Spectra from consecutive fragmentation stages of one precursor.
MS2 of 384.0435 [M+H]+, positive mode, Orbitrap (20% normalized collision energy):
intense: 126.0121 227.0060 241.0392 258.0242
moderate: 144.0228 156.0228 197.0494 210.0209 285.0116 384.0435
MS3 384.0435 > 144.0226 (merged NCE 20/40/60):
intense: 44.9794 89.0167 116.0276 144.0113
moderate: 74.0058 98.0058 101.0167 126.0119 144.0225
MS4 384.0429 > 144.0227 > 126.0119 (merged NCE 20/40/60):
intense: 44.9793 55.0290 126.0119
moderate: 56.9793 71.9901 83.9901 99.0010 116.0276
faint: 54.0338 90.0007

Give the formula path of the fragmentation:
C13H14N5O5S2+ -(C9H8N2O4S)-> C4H6N3OS+ -(H2O)-> C4H4N3S+
- Molecular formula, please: C13H13N5O5S2
- Any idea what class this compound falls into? Organoheterocyclic compounds > Lactams > Beta lactams
- Molecular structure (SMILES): CON=C(C(=O)NC1C(=O)N2C(C(=O)O)=CCSC12)c1csc(N)n1
- Common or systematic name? ceftizoxime
